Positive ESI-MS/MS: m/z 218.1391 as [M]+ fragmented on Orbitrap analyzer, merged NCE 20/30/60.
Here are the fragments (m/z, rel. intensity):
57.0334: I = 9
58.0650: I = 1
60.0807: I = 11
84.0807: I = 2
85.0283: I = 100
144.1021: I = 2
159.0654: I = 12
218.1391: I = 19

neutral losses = C3H9N (trimethylamine) to 159.0654
formula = C10H20NO4+
class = Fatty acid esters
smiles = C[N+](C)(C)CC(CC(=O)O)OC(=O)CC
name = Propionyl-L-Carnitine
